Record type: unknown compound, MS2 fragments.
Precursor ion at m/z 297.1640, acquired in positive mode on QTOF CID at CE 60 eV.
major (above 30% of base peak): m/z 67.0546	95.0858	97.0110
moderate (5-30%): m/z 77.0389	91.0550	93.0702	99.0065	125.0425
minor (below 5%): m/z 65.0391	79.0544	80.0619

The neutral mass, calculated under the [M+H]+ assumption, is 297.1640 - 1.0073 = 296.1567 Da.
Elemental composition C15H24N2O2S (+3.0 ppm, RDBE 5), picked from 22 formulas within 10 ppm.
Main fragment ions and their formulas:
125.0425 C7H9S+, loss of C8H16N2O2
97.0110 C5H5S+, loss of C10H20N2O2
95.0858 C7H11+, loss of C8H14N2O2S
93.0702 C7H9+, loss of C8H16N2O2S
91.0550 C7H7+, loss of C8H18N2O2S
77.0389 C6H5+, loss of C9H20N2O2S
67.0546 C5H7+, loss of C10H18N2O2S
65.0391 C5H5+, loss of C10H20N2O2S
Cleaved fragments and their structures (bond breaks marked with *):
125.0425 *C(C)Cc1ccsc1
97.0110 *Cc1ccsc1
95.0858 *CC1CCCCC1*
93.0702 *CC1CCCCC1*
Record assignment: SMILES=CC(Cc1ccsc1)NC(=O)NC1CCCCC1CO; formula=C15H24N2O2S
